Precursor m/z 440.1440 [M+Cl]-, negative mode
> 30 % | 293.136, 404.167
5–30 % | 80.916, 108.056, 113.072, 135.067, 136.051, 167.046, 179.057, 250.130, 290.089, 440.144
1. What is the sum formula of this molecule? C17H23N7O5
2. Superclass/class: Amino acids, peptides, and analogues
3. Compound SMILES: C(N)(=O)C1CCCN1C(=O)C(Cc1cnc[nH]1)NC(=O)C1CC(=O)N(C)C(=O)N1
4. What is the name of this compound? Taltirelin
5. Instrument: Orbitrap ID-X
6. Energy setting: stepped or merged NCE 15/20/60
